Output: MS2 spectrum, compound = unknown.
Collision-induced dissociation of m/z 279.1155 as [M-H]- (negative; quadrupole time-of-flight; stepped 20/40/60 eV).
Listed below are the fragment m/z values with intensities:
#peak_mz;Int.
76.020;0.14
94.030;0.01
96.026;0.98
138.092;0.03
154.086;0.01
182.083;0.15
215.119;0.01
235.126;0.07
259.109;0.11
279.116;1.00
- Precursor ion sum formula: C14H16FN2O3-
- Assign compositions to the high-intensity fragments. 259.109 C14H15N2O3-; 182.083 C9H12NO3-; 96.026 C5H3FN-
- The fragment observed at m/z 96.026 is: C5H3FN-
- Candidate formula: C14H17FN2O3
- Structural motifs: carboxylic acid, amide, pyridine, piperidine, aryl fluoride
- What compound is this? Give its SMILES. O=C(O)CCC1CCCCN1C(=O)c1ccncc1F
